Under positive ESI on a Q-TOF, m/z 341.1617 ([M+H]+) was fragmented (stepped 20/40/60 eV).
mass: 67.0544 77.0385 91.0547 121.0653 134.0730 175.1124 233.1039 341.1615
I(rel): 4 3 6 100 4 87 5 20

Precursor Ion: C18H21N4O3+
Fragments: 175.1124 C12H15O+; 121.0653 C8H9O+; 91.0547 C7H7+
Formula: C18H20N4O3
Rdbe: 11
Smiles: COc1ccc(C2(c3nc(Cc4noc(C)n4)no3)CCCC2)cc1
